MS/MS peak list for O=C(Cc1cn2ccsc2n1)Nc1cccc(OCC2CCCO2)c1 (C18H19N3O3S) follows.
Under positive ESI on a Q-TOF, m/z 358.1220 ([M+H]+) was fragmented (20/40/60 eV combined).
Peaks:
              Mass Relative intensity
-------------------------------------
           358.123                567
           340.112                 48
           165.012                157
           137.017               1000
           111.002                141
CCS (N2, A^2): 185.8
